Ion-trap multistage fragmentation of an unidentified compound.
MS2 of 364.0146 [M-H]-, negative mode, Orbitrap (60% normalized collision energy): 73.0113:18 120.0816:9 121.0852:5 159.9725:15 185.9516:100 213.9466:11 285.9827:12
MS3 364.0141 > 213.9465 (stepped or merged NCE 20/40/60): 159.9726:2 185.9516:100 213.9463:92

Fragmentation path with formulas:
C17H12Cl2NO4- -(C9H10O2)-> C8H2Cl2NO2-
1. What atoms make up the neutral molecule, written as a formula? C17H13Cl2NO4
2. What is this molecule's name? YK-4-279
3. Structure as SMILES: c1cc(Cl)c2c(c1Cl)C(O)(CC(=O)c1ccc(OC)cc1)C(=O)N2
